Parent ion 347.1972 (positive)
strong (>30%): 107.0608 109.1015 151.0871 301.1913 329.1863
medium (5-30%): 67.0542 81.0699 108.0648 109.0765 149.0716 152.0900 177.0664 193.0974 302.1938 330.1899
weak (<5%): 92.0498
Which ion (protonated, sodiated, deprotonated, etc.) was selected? [M+H]+
Mass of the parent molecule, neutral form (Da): 346.1893
Formulas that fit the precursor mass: C12H26N8O2S (-0.1 ppm), C19H26N2O4 (+1.9 ppm), C22H25F3 (-2.6 ppm), C9H25ClF2N10 (-6.1 ppm); 38 CHNOPSFCl formulas within 10 ppm
So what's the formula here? C19H26N2O4
Interpreted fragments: 301.1913 C18H25N2O2+, 151.0871 C8H11N2O+, 107.0608 C6H7N2+
Sum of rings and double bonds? 8
Structural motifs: carboxylic acid; amide; benzene ring
Best-matching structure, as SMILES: CC(=O)Nc1ccc(NC(=O)C(C)(CC(=O)O)C2CCCCC2)cc1
MS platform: Bruker timsTOF Pro 2
CE: 20/40/60 eV combined
Collision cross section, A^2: 190.3
